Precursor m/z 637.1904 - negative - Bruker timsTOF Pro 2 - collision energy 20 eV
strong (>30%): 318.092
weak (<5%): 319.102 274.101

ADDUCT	[2M-H]-
FORMULA	C15H17N3O3S
PRECURSOR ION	C30H33N6O6S2-
FRAGMENTS	318.092 C15H16N3O3S-
